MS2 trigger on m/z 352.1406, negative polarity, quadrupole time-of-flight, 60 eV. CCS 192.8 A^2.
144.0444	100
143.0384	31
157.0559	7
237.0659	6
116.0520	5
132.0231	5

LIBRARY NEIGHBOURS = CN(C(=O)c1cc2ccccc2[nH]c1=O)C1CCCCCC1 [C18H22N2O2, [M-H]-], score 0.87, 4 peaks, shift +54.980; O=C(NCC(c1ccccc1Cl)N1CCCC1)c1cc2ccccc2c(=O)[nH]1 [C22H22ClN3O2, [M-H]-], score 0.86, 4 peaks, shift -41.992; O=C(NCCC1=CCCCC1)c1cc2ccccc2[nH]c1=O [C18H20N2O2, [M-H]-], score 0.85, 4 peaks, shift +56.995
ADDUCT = [M-H]-
NEUTRAL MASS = 353.1488
FORMULA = C18H19N5O3
RDBE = 12
NAME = 4-[(3S,4S)-3-methoxy-4-(1-methyl-1H-1,2,3-triazol-4-yl)pyrrolidine-1-carbonyl]quinolin-2-ol
SMILES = COC1CN(C(=O)c2cc(O)nc3ccccc23)CC1c1cn(C)nn1
